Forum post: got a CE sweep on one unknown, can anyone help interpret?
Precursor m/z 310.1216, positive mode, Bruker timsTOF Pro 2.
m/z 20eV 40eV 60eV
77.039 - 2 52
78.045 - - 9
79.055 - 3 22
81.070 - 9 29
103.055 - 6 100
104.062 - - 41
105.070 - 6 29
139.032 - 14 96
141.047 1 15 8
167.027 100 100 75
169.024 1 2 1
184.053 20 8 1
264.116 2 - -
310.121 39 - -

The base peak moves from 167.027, C9H8ClO+, at the lowest energy to 103.055, C8H7+, at the highest.
1. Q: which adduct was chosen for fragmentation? [M+H]+
2. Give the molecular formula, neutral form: C16H20ClNO3
3. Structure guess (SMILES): Cc1cc(Cl)c(C(=O)NC2CCC(C(=O)O)CC2)cc1C
